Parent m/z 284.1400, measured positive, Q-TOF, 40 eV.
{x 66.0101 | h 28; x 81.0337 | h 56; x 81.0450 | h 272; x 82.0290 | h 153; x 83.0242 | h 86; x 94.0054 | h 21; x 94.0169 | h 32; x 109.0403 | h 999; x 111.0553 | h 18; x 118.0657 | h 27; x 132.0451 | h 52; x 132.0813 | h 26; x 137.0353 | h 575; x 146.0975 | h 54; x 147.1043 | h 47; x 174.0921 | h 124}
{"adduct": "[M+H]+", "neutral_mass": "283.1321", "formula": "C16H17N3O2", "fragments": "174.0921 C11H12NO+, 137.0353 C6H5N2O2+, 109.0403 C5H5N2O+, 82.0290 C4H4NO+, 81.0450 C4H5N2+", "smiles": "COc1ccc(C(=O)N2CCCCc3ccccc32)nn1"}
